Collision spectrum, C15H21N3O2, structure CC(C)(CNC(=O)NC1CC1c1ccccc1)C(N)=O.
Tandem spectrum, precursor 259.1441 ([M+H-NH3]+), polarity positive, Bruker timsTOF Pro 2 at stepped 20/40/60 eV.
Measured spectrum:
Peak: 72.081 / 15 "C4H10N+" | Peak: 91.054 / 63 "C7H7+" | Peak: 98.060 / 6 "C5H8NO+" | Peak: 100.076 / 23 "C5H10NO+" | Peak: 115.054 / 40 "C9H7+" | Peak: 117.070 / 66 "C9H9+" | Peak: 118.065 / 3 "C8H8N+" | Peak: 127.087 / 3 "C6H11N2O+" | Peak: 134.097 / 100 "C9H12N+" | Peak: 189.102 / 4 "C11H13N2O+" | Peak: 231.149 / 11 "C14H19N2O+" | Peak: 259.144 / 31 "C15H19N2O2+"
Collision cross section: 160.8
